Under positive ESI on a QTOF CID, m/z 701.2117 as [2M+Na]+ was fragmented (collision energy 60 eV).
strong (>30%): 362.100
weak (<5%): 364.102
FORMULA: C19H17NO5
FRAGMENTS: 362.100 C19H17NNaO5+
RDBE: 12
